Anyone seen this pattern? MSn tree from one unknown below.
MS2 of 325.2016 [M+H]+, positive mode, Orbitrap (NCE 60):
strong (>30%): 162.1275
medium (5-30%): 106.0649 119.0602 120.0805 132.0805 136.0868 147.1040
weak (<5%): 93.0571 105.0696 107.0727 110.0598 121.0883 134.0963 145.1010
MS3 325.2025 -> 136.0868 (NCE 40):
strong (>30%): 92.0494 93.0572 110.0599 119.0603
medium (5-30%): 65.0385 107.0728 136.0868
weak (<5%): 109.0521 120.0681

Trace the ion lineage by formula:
C19H25N4O+ -(C12H15NO)-> C7H10N3+
Question: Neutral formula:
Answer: C19H24N4O
Question: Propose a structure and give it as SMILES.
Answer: CCC(Nc1ccc(C)cc1C)C(=O)NN=Cc1cccc(C)n1
